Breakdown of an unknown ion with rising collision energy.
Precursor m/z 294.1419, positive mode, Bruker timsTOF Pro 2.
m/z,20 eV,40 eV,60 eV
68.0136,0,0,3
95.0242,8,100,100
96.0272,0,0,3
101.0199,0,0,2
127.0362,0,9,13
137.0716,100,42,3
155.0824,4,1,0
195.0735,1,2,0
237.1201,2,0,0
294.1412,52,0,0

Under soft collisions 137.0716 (C7H9N2O+) leads; under hard collisions 95.0242 (C4H3N2O+) leads.
adduct: [M+H]+
fragments: 137.0716 C7H9N2O+, 127.0362 C7H5F2+, 95.0242 C4H3N2O+
formula: C15H17F2N3O
name: N-[(3,5-difluorophenyl)methyl]-N-methyl-1-(propan-2-yl)-1H-imidazole-4-carboxamide
smiles: CC(C)n1cnc(C(=O)N(C)Cc2cc(F)cc(F)c2)c1
